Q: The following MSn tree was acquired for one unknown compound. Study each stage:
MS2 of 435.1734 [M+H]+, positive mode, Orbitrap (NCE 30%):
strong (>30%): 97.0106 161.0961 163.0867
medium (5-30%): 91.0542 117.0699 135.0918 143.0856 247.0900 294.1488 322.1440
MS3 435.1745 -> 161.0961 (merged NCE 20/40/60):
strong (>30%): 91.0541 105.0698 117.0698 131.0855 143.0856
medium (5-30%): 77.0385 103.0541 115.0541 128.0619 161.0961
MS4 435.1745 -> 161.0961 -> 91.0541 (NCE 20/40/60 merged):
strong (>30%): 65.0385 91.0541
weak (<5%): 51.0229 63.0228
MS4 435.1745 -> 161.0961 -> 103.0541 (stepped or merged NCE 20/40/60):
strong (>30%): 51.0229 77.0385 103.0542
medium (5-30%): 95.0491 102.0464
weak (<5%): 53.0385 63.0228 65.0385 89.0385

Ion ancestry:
C25H27N2O3S+ -(C14H14N2O2S)-> C11H13O+ -(C4H6O)-> C7H7+
C25H27N2O3S+ -(C14H14N2O2S)-> C11H13O+ -(C3H6O)-> C8H7+
Which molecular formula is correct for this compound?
C25H26N2O3S
Structure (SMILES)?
O=C(Cc1ccc(NC(=O)C2(c3ccccc3)CCOCC2)cc1)NCc1cccs1
